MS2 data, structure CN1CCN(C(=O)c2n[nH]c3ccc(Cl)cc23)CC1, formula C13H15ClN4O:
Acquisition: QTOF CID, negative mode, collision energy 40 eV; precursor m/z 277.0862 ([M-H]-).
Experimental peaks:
ABUNDANT [>30%]: m/z 149.9884 / 151.0061 [C7H4ClN2-] / 277.0868 [C13H14ClN4O-]
LESS ABUNDANT [5-30%]: m/z 177.9932 [C8H3ClN2O-] / 206.0123 [C9H5ClN3O-] / 226.0849 [C12H10N4O-] / 261.0551 [C12H10ClN4O-]
LOW ABUNDANCE [<5%]: m/z 115.0293 [C7H3N2-] / 164.0124 / 177.0216 / 220.0275 [C10H7ClN3O-] / 275.0733
